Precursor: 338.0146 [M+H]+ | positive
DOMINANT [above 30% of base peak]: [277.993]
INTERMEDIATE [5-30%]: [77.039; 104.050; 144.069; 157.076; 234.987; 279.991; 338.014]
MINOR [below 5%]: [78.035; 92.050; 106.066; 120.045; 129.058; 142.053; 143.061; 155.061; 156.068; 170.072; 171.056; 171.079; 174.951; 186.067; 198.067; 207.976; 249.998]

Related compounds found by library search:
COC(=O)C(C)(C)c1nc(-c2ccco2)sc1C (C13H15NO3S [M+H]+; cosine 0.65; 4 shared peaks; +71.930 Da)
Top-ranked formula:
C13H12BrN3O3
Structure, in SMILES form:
COC(=O)CNc1cccc(Oc2ncc(Br)cn2)c1
Which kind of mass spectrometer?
Bruker timsTOF Pro 2
CE:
stepped 20/40/60 eV
Collision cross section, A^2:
164.2
